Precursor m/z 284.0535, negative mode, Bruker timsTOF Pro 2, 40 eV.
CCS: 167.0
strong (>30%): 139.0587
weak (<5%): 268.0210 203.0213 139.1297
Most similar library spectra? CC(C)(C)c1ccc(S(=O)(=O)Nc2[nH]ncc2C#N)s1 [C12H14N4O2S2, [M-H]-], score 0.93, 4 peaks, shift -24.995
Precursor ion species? [M-H]-
Formula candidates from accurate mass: C11H15N3O2S2 (+0.7 ppm), C10H20ClNO2S2 (-5.7 ppm), C9H14F3N3S2 (+9.3 ppm); 40 CHNOPSFCl formulas within 10 ppm
Composition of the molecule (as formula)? C11H15N3O2S2
What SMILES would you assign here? CC(C)(C)c1ccc(S(=O)(=O)Nc2cn[nH]c2)s1
